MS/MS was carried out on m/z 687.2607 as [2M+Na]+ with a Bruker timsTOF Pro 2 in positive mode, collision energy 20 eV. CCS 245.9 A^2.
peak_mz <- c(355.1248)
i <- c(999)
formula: C15H19F3N2O3
